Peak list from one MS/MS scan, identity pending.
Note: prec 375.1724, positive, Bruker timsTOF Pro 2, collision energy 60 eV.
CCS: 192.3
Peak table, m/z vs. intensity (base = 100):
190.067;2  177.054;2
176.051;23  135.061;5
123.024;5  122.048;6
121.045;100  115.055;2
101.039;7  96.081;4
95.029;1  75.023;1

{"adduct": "[M+H]+", "neutral_mass": "374.1642", "precursor_ion": "C20H24FN2O4+", "fragments": "176.051 C10H7FNO+, 96.081 C6H10N+", "formula": "C20H23FN2O4", "rdbe": "10", "groups": "carboxylic acid; amide; benzene ring; piperidine; aryl fluoride", "smiles": "O=C(O)CCC1CCCN(C(=O)CCc2ncc(-c3ccc(F)cc3)o2)C1"}
